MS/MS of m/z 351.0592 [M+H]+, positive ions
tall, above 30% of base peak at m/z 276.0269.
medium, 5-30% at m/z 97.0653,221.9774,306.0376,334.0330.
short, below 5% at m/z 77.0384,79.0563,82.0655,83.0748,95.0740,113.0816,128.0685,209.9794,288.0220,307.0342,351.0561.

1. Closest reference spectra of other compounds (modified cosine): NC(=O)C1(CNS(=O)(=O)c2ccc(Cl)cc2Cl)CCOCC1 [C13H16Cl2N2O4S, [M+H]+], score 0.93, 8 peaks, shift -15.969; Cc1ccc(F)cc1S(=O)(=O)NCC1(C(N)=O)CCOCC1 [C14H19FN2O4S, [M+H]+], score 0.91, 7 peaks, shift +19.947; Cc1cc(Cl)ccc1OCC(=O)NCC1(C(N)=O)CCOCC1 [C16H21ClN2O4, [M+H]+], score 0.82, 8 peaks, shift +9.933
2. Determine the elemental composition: C13H16ClFN2O4S
3. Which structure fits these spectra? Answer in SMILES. NC(=O)C1(CNS(=O)(=O)c2ccc(F)c(Cl)c2)CCOCC1
4. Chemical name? 4-[(3-chloro-4-fluorobenzenesulfonamido)methyl]oxane-4-carboxamide
5. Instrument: Bruker timsTOF Pro 2
6. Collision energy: 20 eV
7. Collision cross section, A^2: 177.6
